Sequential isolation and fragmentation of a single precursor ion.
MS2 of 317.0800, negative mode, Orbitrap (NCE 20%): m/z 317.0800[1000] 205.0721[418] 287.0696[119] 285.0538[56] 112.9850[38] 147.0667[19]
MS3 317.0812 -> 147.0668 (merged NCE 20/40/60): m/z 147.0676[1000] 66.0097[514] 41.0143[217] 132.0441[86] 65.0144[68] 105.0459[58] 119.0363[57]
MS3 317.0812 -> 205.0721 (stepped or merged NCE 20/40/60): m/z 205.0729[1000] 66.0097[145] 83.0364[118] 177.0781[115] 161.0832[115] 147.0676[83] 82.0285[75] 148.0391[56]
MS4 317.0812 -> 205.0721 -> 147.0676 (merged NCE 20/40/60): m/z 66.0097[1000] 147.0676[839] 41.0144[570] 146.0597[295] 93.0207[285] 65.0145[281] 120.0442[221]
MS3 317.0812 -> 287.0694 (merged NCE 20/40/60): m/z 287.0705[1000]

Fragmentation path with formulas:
C15H14ClN4O2- -(C8H7ClO2)-> C7H7N4-
C15H14ClN4O2- -(C6H5Cl)-> C9H9N4O2- -(C2H2O2)-> C7H7N4-
C15H14ClN4O2- -(CH2O)-> C14H12ClN4O-
adduct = [M-H]-
formula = C15H15ClN4O2
smiles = CCC1=C(C(=O)OC)C(c2ccccc2Cl)N2NC=NC2=N1
